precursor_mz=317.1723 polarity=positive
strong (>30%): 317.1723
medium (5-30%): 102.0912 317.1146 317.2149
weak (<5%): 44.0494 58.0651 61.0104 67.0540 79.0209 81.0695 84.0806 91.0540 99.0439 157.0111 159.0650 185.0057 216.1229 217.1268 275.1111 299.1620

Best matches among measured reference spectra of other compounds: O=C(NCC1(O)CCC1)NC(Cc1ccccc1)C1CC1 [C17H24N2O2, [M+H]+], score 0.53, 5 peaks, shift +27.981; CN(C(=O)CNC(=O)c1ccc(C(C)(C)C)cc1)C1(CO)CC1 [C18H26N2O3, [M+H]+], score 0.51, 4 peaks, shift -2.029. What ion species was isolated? [M+Na]+. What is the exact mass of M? 294.1831. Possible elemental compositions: C17H26O4 (-0.1 ppm), C12H27ClN4O2 (+2.8 ppm), C18H27FS (+4.5 ppm); 9 CHNOPSFCl formulas within 5 ppm. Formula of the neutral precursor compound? C17H26O4. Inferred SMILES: CCC(C)C=C(C)C=CC(=O)C1CCC(O)C(C)(O)C1=O. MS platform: Orbitrap ID-X, MSn scans merged into one pseudo-MS2. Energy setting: merged NCE 20/40/45/60.
